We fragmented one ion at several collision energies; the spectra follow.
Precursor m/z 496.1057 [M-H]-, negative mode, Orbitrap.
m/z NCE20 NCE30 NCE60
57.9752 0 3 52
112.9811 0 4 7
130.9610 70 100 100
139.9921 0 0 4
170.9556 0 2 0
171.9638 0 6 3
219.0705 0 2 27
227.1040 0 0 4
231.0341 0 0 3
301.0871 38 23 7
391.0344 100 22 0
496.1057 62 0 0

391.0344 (C14H13N7OS3-) is most intense at low collision energy but is overtaken by 130.9610 (C2HN3S2-) at high collision energy.
Fragments: 391.0344 C14H13N7OS3-, 219.0705 C10H11N4S-, 130.9610 C2HN3S2-, 57.9752 CNS-
Formula: C22H23N7OS3
Smiles: CCn1c(SCC(=O)Nc2nnc(SCc3cccc(C)c3)s2)nnc1-c1ccc(N)cc1
